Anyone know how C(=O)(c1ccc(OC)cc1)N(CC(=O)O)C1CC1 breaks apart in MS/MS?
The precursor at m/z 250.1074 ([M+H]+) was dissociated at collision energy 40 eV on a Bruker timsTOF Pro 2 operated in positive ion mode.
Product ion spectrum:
138.9912 3
135.0448 100 C8H7O2+
107.0497 44 C7H7O+
92.0250 3 C6H4O+
77.0385 33 C6H5+
72.0820 4 C4H10N+
CCS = 152.1
